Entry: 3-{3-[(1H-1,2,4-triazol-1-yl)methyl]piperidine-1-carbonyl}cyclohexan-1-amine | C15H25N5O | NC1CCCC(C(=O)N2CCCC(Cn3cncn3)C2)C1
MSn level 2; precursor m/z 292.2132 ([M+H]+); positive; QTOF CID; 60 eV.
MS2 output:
mz,intensity
70.066,3
77.039,16
79.055,59
81.071,100
83.086,4
96.081,2
98.097,60
126.092,3
167.130,5
